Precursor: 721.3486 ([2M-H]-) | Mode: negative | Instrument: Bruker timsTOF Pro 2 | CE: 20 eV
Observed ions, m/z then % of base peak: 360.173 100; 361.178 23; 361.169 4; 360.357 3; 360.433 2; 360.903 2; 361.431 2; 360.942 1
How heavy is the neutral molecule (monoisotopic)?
361.1790
Neutral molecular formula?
C22H23N3O2
